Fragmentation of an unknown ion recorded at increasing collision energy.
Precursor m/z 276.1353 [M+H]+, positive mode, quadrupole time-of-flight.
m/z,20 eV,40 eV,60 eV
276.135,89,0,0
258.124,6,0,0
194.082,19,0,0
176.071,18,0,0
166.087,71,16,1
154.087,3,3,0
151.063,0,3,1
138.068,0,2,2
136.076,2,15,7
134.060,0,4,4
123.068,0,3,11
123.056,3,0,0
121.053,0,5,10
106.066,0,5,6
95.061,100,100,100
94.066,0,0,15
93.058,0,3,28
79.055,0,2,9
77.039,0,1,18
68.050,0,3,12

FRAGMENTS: 194.082 C10H12NO3+; 176.071 C10H10NO2+; 166.087 C9H12NO2+; 136.076 C8H10NO+; 123.068 C7H9NO+; 121.053 C7H7NO+; 95.061 C5H7N2+; 94.066 C6H8N+
FORMULA: C14H17N3O3
SMILES: n1cc(C)cn1CC(=O)Nc1cc(OC)cc(OC)c1
NAME: N-(3,5-dimethoxyphenyl)-2-(4-methyl-1H-pyrazol-1-yl)acetamide
